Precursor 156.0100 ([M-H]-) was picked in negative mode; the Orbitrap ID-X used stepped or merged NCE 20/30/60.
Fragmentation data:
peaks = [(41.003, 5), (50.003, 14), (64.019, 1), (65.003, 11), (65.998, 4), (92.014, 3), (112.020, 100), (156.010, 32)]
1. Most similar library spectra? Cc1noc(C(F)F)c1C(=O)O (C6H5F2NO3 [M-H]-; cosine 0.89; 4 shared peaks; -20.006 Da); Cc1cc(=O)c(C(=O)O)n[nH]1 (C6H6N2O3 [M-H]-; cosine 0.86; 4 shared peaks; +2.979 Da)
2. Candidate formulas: C4H6F3NS (-0.2 ppm), C3H9Cl2N3 (-0.5 ppm), C6H4FNO3 (-1.6 ppm)
3. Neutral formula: C6H4FNO3
4. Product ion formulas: 112.020 C5H3FNO-
5. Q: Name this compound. 5-fluoro-4-hydroxypyridine-3-carboxylic acid
6. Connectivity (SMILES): O=C(O)c1c[nH]cc(F)c1=O
